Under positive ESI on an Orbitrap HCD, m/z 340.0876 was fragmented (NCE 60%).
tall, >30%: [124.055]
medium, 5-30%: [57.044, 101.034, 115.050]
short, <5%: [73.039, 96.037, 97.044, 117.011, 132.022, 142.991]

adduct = [M+H]+
candidate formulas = C11H8F3N9O (-0.2 ppm), C13H14FN5O3S (+0.5 ppm), C10H19Cl2N7S (+1.0 ppm), C24H9N3 (+2.0 ppm), C23H14ClN (-3.4 ppm); 47 CHNOPSFCl formulas within 5 ppm
formula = C13H14FN5O3S
fragments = 124.055 C7H7FN+, 115.050 C4H7N2O2+, 57.044 C2H5N2+
rdbe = 9
smiles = CNC(=O)NC(=O)CSc1nnc(CNc2ccc(F)cc2)o1
name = N-[({5-[(4-fluoroanilino)methyl]-1,3,4-oxadiazol-2-yl}sulfanyl)acetyl]-N'-methylurea
